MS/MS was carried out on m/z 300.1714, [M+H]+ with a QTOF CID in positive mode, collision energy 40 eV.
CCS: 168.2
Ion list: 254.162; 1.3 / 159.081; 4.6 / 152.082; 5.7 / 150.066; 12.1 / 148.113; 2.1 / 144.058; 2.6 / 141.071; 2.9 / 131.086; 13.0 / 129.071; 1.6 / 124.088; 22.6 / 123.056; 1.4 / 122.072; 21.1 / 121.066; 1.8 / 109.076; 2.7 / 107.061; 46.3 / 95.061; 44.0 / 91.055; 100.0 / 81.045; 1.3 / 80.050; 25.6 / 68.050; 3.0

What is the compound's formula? C17H21N3O2. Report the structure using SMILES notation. C(C)(O)(CCc1ccccc1)C(=O)N1CCc2[nH]ncc2C1.
